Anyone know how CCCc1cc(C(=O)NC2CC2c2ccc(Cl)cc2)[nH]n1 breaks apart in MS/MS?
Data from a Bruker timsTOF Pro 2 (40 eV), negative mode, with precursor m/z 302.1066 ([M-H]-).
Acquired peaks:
66.0351 ... 3 "C4H4N-"
80.0371 ... 8 "C4H4N2-"
81.0461 ... 62 "C4H5N2-"
93.0445 ... 8 "C5H5N2-"
109.0772 ... 100 "C6H9N2-"
111.0002 ... 10 "C6H4Cl-"
149.0154 ... 3 "C9H6Cl-"
192.0222 ... 11 "C10H7ClNO-"
275.0947 ... 2 "C15H16ClN2O-"
CCS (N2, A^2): 182.4
